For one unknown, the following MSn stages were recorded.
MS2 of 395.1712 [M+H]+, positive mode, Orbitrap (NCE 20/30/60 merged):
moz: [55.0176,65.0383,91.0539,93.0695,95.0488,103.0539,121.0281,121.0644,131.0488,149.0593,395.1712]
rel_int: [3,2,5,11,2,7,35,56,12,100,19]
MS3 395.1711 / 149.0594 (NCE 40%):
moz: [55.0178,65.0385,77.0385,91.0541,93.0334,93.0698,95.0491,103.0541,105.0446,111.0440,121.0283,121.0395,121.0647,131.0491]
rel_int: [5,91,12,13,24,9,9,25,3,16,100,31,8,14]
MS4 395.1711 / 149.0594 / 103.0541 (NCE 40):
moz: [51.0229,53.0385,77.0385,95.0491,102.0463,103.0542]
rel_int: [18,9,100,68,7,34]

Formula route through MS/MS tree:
C21H23N4O4+, minus C12H14N4O2 gives C9H9O2+, minus CH2O2 gives C8H7+
{"formula": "C21H22N4O4", "smiles": "C1(n2c(=O)[nH]c3ncccc3c2=O)CCN(C(=O)c2ccccc2OCC)CC1"}
